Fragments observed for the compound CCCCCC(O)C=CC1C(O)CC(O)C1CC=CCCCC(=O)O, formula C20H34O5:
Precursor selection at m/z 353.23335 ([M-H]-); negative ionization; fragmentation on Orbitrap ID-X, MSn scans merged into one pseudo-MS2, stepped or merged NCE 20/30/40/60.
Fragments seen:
strong (>30%): 353.23210 [C20H33O5-] 193.12266 [C12H17O2-] 247.20561 [C17H27O-] 291.19538 [C18H27O3-] 309.20592 [C18H29O4-]
medium (5-30%): 193.15898 [C13H21O-] 209.11741 [C12H17O3-] 165.12780 [C11H17O-] 111.08121 [C7H11O-] 83.04995 [C5H7O-] 171.10197 [C9H15O3-] 335.22182 [C20H31O4-] 181.12272 [C11H17O2-] 59.01354 [C2H3O2-] 41.00297 [C2HO-]
weak (<5%): 43.01863 [C2H3O-] 317.21122 [C20H29O3-] 273.22140 [C19H29O-] 235.13315 [C14H19O3-] 217.12264 [C14H17O2-]
